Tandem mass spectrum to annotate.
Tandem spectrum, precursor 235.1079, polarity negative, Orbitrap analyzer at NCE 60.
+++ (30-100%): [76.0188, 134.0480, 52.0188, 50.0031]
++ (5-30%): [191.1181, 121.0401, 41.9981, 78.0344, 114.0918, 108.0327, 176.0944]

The [M-H]- assignment implies a neutral mass of 235.1079 + 1.0073 = 236.1152 Da.
We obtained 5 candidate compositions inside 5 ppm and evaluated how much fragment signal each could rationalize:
C6H17N6O2P +0.5 ppm, 59%
C10H18F2N2S -3.0 ppm, 28%
C12H16N2O3 -3.9 ppm, 100%
Record: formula C12H16N2O3; mass accuracy -3.9 ppm; RDBE 6; chosen by fragment support.
How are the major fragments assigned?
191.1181 C11H15N2O-, loss of carbon dioxide (CO2)
134.0480 C7H6N2O-, loss of C5H9O2
121.0401 C6H5N2O-, loss of C6H10O2
114.0918 C6H12NO-, loss of C6H3NO2
78.0344 C5H4N-, loss of C7H11NO3
76.0188 C5H2N-, loss of C7H13NO3
41.9981 CNO-, loss of C11H15NO2; cyanate
Annotated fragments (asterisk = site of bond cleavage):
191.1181 *c1ccc(C(=O)NCC(C)(C)C)nc1
134.0480 *CNC(=O)c1ccc(*)cn1
121.0401 *NC(=O)c1ccc(*)cn1
114.0918 *C(=O)NCC(C)(C)C
Output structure CC(C)(C)CNC(=O)c1ccc(C(=O)O)cn1, formula C12H16N2O3.
